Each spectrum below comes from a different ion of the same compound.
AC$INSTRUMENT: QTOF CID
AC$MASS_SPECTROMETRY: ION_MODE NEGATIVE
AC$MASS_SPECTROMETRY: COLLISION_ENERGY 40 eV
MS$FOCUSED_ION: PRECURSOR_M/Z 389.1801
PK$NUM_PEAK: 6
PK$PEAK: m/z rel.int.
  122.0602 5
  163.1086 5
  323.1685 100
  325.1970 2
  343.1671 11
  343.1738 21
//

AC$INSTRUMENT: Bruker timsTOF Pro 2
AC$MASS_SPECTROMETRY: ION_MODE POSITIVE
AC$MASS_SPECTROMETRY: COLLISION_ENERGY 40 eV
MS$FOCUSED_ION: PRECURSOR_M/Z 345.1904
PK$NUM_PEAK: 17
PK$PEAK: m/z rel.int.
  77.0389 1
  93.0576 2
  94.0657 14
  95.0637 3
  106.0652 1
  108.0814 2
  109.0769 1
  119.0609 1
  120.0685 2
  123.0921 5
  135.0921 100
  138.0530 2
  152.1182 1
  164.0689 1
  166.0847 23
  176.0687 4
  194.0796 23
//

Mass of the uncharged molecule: 344.1819 from 389.1801 as [M+HCOO]-; 344.1831 from 345.1904 as [M+H]+.
1. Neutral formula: C16H23F3N4O
2. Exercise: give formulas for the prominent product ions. from the [M+HCOO]- precursor, 343.1738 C16H22F3N4O-, 323.1685 C16H21F2N4O-, 122.0602 C7H8NO-
3. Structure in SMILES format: C1CN(CC(F)(F)F)CCC1C(=O)NCc1cc(C2CC2)nn1C
4. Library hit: N-[(3-cyclopropyl-1-methyl-1H-pyrazol-5-yl)methyl]-1-(2,2,2-trifluoroethyl)piperidine-4-carboxamide
